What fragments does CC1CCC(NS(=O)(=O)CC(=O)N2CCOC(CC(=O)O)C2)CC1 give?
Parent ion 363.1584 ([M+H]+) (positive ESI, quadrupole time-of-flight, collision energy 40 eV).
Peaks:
        MZ       Int.
   85.0287        192
   86.0605        256
   88.0398        126
   97.1014        302
   98.0604        948
  128.0710        381
  144.0660        215
  158.0816        256
  190.0175       1000
  207.0434        335
  208.0277        899
  250.0384        153
